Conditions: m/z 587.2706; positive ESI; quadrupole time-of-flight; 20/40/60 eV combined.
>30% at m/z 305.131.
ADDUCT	[2M+Na]+
FORMULA	C14H22N2O2S
RDBE	5
